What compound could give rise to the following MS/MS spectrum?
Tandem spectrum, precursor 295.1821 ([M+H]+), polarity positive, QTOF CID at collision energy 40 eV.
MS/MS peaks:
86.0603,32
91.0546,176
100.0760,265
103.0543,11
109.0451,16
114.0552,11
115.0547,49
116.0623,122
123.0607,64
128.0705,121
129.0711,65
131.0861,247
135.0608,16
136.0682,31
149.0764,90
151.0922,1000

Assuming [M+H]+, what neutral mass results? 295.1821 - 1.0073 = 294.1748 Da.
14 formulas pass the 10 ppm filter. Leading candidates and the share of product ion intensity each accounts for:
C16H23FN2O2 +1.6 ppm, 100%
C19H22N2O +5.5 ppm, 39%
C16H26N2OS -6.0 ppm, 39%
C9H20F2N8O +6.8 ppm, 80%
We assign C16H23FN2O2, which fits the MS/MS peaks best (+1.6 ppm; RDBE = 6).
Top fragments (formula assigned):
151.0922 C10H12F+, loss of C6H12N2O2
149.0764 C10H10F+, loss of C6H14N2O2
131.0861 C10H11+, loss of C6H13FN2O2
128.0705 C6H10NO2+, loss of C10H14FN
116.0623 C9H8+, loss of C7H16FN2O2
100.0760 C5H10NO+, loss of C11H14FNO
91.0546 C7H7+, loss of C9H17FN2O2; benzyl/tropylium
So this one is N'-[1-(4-fluoro-3,5-dimethylphenyl)ethyl]-N-methylpentanediamide, C16H23FN2O2, with SMILES CNC(=O)CCCC(=O)NC(C)c1cc(C)c(F)c(C)c1.
Other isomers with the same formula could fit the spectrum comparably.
